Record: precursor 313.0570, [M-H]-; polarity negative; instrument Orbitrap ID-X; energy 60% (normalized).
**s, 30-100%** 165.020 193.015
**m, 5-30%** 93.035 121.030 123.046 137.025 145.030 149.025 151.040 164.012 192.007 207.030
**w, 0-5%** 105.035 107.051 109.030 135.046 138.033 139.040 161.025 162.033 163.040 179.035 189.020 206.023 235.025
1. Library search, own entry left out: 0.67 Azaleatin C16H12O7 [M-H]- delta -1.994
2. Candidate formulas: C13H14O9 (+1.6 ppm), C14H10N4O5 (-2.7 ppm), C8H15ClF4N2O4 (-4.4 ppm); 33 CHNOPSFCl formulas within 5 ppm
3. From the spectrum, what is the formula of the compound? C13H14O9
4. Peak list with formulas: 193.015 C9H5O5-; 165.020 C8H5O4-; 137.025 C7H5O3-
5. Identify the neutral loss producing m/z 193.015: C4H8O4
6. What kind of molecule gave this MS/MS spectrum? Benzenoids / Benzene and substituted derivatives
7. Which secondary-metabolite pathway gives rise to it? Shikimates and Phenylpropanoids / Coumarins / Isocoumarins
8. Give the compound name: Norbergenin
9. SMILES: O=C1OC2C(OC(CO)C(O)C2O)c2c1cc(O)c(O)c2O
10. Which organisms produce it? Ardisia japonica, Mallotus philippinensis, Mallotus japonicus, among others
